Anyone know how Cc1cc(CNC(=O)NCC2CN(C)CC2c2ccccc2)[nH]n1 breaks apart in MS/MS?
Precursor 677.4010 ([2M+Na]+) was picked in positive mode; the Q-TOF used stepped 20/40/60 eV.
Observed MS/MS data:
[109.0759, 8] [160.0482, 19] [213.1386, 12] [326.1989, 5] [350.1935, 100]
